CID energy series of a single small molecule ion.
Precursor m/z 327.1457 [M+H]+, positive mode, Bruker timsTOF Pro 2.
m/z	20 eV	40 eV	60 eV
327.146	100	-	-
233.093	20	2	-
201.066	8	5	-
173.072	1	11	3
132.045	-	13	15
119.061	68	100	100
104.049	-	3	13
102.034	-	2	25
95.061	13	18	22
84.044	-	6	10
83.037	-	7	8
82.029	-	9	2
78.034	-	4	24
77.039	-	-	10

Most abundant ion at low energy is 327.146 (C17H19N4O3+); at high energy it is 119.061 (C7H7N2+).
Question: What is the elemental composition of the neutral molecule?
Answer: C17H18N4O3
Question: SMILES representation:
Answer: COC1CC(c2ncc[nH]2)N(C(=O)COc2ccccc2C#N)C1
